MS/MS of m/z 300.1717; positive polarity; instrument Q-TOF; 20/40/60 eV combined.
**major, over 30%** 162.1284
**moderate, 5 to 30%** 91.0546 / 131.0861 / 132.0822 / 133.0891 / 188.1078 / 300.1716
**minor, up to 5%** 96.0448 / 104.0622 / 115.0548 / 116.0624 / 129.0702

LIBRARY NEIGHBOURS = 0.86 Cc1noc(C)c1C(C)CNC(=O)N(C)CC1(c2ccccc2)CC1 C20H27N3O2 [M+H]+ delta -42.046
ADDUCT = [M+H]+
FORMULA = C17H21N3O2
GROUPS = urea; benzene ring
SMILES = c1ccc(C2(CN(C)C(=O)NCc3cc(C)no3)CC2)cc1
